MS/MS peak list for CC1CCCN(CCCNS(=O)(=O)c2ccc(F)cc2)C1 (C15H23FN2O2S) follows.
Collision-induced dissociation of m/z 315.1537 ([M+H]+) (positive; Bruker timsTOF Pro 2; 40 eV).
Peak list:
> 95.0293;0.30
> 98.0965;0.05
> 100.1123;0.11
> 112.1124;0.82
> 123.0351;0.03
> 124.1126;0.06
> 126.1277;0.02
> 140.1437;0.13
> 158.9915;1.00
> 160.9880;0.07
> 188.0179;0.30
> 216.0489;0.09
> 315.1542;0.30
CCS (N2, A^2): 169.4
